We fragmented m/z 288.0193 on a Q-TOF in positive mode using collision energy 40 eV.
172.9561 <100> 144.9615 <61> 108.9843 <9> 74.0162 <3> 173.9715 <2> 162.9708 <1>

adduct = [M+H]+
formula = C12H11Cl2NO3
fragments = 172.9561 C7H3Cl2O+; 144.9615 C6H3Cl2+; 108.9843 C6H2Cl+
smiles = O=C(O)CN(C(=O)c1cccc(Cl)c1Cl)C1CC1
